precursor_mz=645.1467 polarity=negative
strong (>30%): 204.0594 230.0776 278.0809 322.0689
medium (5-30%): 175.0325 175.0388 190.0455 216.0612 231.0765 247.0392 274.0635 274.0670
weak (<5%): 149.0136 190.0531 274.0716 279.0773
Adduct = [2M-H]-
Neutral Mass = 323.0762
Formula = C14H17N3O2S2
Fragments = 322.0689 C14H16N3O2S2-, 216.0612 C11H10N3S-, 190.0455 C9H8N3S-
Rdbe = 8
Smiles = c1(NC(CCSC)C(=O)O)ncnc2sc3c(c12)CCC3
Instrument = Bruker timsTOF Pro 2
Collision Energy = 60 eV
Ccs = 243.8
